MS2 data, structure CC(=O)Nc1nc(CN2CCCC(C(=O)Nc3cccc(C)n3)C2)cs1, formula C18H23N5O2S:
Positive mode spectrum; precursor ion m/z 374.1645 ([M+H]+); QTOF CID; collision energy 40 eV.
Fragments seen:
MAJOR (> 30 %): [109.077 [C6H9N2+] 113.017 [C4H5N2S+] 155.028 [C6H7N2OS+]]
MODERATE (5–30 %): [96.045 [C5H6NO+] 112.076 [C6H10NO+] 203.118 [C12H15N2O+] 224.085 [C10H14N3OS+] 266.097 [C12H16N3O2S+]]
CCS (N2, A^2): 188.1
